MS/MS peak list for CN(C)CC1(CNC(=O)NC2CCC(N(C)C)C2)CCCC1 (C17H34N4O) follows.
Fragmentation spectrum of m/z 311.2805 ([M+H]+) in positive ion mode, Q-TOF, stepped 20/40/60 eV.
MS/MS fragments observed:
strong (>30%): 183.1499 155.1185 311.2812
medium (5-30%): 95.0861 129.1394 157.1707 112.1127 140.1441 67.0547
weak (<5%): 93.0706
